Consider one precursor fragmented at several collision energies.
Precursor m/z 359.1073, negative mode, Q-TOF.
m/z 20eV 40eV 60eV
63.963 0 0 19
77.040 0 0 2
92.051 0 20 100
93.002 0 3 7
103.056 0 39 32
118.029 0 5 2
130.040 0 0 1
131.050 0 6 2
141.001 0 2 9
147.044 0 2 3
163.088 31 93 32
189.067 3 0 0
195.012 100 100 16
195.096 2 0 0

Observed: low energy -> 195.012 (C9H7O3S-) base peak; high energy -> 92.051 (C6H6N-) base peak.
adduct	[M-H]-
fragments	195.012 C9H7O3S-; 163.088 C9H11N2O-; 92.051 C6H6N-; 63.963 O2S-
formula	C18H20N2O4S
smiles	CCNC(=O)c1cccc(NC(=O)c2ccccc2S(=O)(=O)CC)c1
